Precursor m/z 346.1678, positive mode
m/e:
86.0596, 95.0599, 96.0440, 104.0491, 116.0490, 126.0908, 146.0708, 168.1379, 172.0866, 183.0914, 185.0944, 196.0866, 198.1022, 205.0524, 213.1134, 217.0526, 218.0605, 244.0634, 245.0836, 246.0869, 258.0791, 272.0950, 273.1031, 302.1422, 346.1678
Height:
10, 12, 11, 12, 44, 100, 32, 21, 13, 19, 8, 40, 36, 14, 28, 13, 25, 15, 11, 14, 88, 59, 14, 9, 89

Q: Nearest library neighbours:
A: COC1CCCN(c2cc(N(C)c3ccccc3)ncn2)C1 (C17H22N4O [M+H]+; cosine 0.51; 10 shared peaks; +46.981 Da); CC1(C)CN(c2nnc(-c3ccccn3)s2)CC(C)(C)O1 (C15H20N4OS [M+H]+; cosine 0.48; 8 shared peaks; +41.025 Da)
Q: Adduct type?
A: [M+H]+
Q: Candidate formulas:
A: C18H24N3O2P (-0.3 ppm), C19H24ClN3O (-0.8 ppm), C17H20FN5O2 (+1.2 ppm), C15H25FN3O3P (-3.6 ppm), C12H20F5N5O (+5.0 ppm); 22 CHNOPSFCl formulas within 5 ppm
Q: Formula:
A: C19H24ClN3O
Q: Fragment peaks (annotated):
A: 272.0950 C15H15ClN3+; 258.0791 C14H13ClN3+; 244.0634 C13H11ClN3+; 205.0524 C11H10ClN2+; 198.1022 C12H12N3+; 196.0866 C12H10N3+; 183.0914 C12H11N2+; 146.0708 C8H8N3+
Q: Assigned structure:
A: CCCCc1c(C)nc(-c2ccc(Cl)cc2)nc1N1CCOCC1
Q: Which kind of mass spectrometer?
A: Orbitrap ID-X
Q: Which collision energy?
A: NCE 60%
